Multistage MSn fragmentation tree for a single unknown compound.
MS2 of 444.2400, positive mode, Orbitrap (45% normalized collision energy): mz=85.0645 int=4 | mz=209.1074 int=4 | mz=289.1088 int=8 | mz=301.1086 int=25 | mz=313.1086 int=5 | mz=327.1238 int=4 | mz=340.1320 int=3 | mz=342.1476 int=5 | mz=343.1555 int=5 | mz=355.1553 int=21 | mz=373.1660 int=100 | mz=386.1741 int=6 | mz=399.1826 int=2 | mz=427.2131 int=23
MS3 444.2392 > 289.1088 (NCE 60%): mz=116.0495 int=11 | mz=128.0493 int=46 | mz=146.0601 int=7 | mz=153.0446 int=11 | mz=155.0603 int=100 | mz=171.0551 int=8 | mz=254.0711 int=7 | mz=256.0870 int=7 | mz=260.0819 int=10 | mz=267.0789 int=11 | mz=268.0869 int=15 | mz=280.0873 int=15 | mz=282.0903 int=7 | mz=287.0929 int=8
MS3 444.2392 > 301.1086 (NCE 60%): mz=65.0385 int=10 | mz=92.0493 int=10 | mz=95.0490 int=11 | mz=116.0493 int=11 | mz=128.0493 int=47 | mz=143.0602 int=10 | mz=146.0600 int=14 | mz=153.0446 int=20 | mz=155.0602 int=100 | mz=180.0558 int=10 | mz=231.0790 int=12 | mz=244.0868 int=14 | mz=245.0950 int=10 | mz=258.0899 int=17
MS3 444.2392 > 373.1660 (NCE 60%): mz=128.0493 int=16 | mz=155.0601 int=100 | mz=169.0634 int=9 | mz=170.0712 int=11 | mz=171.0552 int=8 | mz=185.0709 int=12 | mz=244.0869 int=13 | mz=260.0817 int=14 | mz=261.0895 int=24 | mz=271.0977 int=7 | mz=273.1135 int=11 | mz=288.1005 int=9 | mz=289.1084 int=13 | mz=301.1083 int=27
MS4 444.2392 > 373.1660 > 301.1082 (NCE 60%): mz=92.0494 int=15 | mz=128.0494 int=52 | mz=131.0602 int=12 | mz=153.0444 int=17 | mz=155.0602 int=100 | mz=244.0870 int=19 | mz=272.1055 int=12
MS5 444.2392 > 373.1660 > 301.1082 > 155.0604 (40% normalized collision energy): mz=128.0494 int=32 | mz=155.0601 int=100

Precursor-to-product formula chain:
C26H30N5O2+ -(C9H17NO)-> C17H13N4O+
C26H30N5O2+ -(C8H17NO)-> C18H13N4O+
C26H30N5O2+ -(C4H9N)-> C22H21N4O2+ -(C4H8O)-> C18H13N4O+ -(C8H6N2O)-> C10H7N2+
1. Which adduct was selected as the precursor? [M+H]+
2. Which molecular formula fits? C26H29N5O2
3. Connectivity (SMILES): CC1(COc2ccc3c(c2)ncn3-c2ccc3cccc(N4CCC(N)CC4)c3n2)COC1
4. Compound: Crenolanib
